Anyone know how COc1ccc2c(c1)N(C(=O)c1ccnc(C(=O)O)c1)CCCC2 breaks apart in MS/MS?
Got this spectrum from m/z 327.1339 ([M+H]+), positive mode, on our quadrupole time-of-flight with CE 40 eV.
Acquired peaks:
78.034 37
91.055 8
106.029 100
119.086 2
129.070 4
131.086 10
135.081 8
141.071 5
144.057 5
147.081 8
159.081 7
281.129 3
